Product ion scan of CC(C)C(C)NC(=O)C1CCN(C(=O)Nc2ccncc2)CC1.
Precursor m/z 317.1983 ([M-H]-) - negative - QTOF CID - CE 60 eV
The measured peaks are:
93.0466,27 [C5H5N2-]
127.0875,98 [C6H11N2O-]
195.1501,58 [C11H19N2O-]
197.1664,100 [C11H21N2O-]
CCS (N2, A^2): 178.8
